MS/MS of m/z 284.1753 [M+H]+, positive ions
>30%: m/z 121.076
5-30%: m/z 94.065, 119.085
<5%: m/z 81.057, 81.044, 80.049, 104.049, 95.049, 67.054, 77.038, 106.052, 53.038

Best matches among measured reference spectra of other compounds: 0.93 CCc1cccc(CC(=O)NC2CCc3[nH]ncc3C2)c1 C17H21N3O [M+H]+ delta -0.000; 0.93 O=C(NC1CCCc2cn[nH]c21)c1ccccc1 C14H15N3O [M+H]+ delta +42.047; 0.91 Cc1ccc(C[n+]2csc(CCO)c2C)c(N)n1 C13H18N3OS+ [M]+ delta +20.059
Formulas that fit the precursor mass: C17H21N3O (-1.5 ppm), C9H23ClFN7 (-2.6 ppm), C12H21F4N3 (+3.0 ppm), C10H18FN9 (+3.9 ppm); 6 CHNOPSFCl formulas within 5 ppm
What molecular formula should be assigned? C17H21N3O
Write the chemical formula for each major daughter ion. 121.076 C7H9N2+; 119.085 C9H11+; 104.049 C7H6N+; 95.049 C6H7O+; 94.065 C6H8N+; 81.057 C5H7N+; 81.044 C4H5N2+; 80.049 C5H6N+
Annotation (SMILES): CCc1cccc(CC(=O)NC2CCCc3cn[nH]c32)c1
MS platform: Orbitrap ID-X
CE: 60% (normalized)
